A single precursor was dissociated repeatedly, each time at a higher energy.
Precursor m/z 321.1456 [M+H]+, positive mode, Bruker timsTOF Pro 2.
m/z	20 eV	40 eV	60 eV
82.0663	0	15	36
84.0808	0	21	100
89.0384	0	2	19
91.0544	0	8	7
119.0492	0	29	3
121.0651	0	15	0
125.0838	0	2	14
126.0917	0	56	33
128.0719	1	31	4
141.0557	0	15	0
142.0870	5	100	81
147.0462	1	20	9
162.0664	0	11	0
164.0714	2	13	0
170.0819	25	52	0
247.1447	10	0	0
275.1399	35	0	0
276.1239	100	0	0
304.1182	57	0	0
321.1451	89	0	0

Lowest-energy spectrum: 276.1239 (C15H18NO4+) on top. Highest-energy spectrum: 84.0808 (C5H10N+) on top.
- Annotated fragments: 304.1182 C16H18NO5+; 276.1239 C15H18NO4+; 275.1399 C15H19N2O3+; 170.0819 C8H12NO3+; 164.0714 C9H10NO2+; 147.0462 C9H7O2+; 142.0870 C7H12NO2+; 141.0557 C7H9O3+
- Which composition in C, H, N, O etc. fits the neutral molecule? C16H20N2O5
- Which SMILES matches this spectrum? CC1(C(=O)O)CCN(C(=O)COc2ccc(CC(N)=O)cc2)C1
